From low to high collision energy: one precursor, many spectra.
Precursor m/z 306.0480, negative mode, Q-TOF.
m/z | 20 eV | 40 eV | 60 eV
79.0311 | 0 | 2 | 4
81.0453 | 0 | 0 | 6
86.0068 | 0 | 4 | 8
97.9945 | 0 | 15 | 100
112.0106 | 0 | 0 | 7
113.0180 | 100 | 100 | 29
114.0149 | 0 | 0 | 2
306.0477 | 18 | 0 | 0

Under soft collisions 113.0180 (C4H5N2S-) leads; under hard collisions 97.9945 (C3H2N2S-) leads.
Adduct	[M-H]-
Fragments	113.0180 C4H5N2S-, 97.9945 C3H2N2S-
Formula	C14H14ClN3OS
Smiles	Cc1cnc(NC(=O)NC2CCc3cc(Cl)ccc32)s1
Name	1-(5-chloro-2,3-dihydro-1H-inden-1-yl)-3-(5-methyl-1,3-thiazol-2-yl)urea
